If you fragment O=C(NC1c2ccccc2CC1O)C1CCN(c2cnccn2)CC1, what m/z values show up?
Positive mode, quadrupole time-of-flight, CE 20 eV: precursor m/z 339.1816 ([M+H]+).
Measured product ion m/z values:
Product m/z	norm. int.	Annotation
108.057	0.020	C5H6N3+
133.066	0.400	C9H9O+
162.103	0.105	C9H12N3+
189.114	0.023	C10H13N4+
190.098	0.751	C10H12N3O+
207.125	0.486	C10H15N4O+
321.172	0.274	C19H21N4O+
339.182	1.000	C19H23N4O2+
